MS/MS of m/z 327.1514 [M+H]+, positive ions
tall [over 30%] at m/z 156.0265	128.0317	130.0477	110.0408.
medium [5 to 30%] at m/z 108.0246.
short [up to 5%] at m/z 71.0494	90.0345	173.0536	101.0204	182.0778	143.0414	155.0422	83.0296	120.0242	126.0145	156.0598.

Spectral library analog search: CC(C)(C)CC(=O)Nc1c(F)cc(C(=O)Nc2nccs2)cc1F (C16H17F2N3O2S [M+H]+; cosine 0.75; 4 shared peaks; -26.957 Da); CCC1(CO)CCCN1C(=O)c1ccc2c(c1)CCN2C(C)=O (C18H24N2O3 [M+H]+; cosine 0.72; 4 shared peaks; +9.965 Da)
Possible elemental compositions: C16H20F2N2O3 (-0.2 ppm), C17H24FO3P (-1.8 ppm), C11H18N8O4 (-3.0 ppm), C16H20F6 (-8.6 ppm), C18H27ClOS (-9.2 ppm); 44 CHNOPSFCl formulas within 10 ppm
Give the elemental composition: C16H20F2N2O3
Which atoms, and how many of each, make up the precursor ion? C16H21F2N2O3+
SMILES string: N(CC(C)C)C(=O)c1cc(F)c(NC(=O)C2CCCO2)c(F)c1
MS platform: Bruker timsTOF Pro 2
CE: 60 eV
Collision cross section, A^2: 197.9
